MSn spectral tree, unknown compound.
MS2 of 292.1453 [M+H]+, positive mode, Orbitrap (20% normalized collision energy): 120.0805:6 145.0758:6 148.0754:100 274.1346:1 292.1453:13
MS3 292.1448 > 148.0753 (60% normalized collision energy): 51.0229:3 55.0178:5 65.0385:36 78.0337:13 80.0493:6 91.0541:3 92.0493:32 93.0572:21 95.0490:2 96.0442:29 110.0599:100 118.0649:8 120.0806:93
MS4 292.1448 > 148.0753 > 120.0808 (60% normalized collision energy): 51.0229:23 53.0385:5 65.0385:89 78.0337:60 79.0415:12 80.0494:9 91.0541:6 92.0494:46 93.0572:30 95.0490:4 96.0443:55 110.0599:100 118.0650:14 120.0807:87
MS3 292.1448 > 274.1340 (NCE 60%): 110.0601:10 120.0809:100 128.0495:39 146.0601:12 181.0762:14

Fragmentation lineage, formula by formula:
C18H18N3O+ -(C9H8N2)-> C9H10NO+ -(CO)-> C8H10N+
C18H18N3O+ -(H2O)-> C18H16N3+
Chemical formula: C18H17N3O. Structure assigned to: 4-(pyridin-2-yl)-N-(quinolin-3-yl)butanamide. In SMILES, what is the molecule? N(C(=O)CCCc1ccccn1)c1cnc2ccccc2c1.
